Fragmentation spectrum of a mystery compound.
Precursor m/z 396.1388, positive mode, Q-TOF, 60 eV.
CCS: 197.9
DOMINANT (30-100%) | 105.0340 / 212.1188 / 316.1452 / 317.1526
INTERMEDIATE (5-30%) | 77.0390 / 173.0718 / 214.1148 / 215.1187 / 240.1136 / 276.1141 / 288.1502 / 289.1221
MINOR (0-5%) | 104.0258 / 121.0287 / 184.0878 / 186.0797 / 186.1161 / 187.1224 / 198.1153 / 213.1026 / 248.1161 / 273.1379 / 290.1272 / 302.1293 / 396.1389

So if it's [M+H]+, the molecule itself is 396.1388 - 1.0073 = 395.1315 Da.
136 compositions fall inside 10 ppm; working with C21H21N3O3S (+2.9 ppm; RDBE 13).
Fragment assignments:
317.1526 C20H19N3O+, loss of CH3O2S
316.1452 C20H18N3O+, loss of CH4O2S
276.1141 C17H14N3O+, loss of C4H8O2S
240.1136 C14H14N3O+, loss of C7H8O2S
212.1188 C13H14N3+, loss of C8H8O3S
105.0340 C7H5O+, loss of C14H17N3O2S; benzoyl
77.0390 C6H5+, loss of C15H17N3O3S; phenyl
Hence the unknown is CS(=O)(=O)c1ccc(C(=O)Nc2ccc(-c3cn4c(n3)CCCC4)cc2)cc1, corresponding to C21H21N3O3S.
